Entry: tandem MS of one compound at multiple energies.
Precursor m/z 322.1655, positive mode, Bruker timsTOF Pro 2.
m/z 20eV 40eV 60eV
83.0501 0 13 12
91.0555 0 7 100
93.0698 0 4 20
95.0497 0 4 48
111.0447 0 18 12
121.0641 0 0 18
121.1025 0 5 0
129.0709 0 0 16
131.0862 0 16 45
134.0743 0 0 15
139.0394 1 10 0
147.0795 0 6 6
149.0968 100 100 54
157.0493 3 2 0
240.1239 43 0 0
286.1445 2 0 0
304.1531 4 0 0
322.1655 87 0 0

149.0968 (C10H13O+) dominates at low energy and 91.0555 (C7H7+) at high energy.
adduct: [M+H]+
fragments: 240.1239 C12H18NO4+, 149.0968 C10H13O+, 134.0743 C9H10O+, 131.0862 C10H11+, 129.0709 C10H9+, 121.0641 C8H9O+, 111.0447 C6H7O2+, 95.0497 C6H7O+
formula: C17H23NO5
smiles: Cc1ccc(C2CCCCN2C(=O)C2=CC(O)C(O)C(O)C2)o1
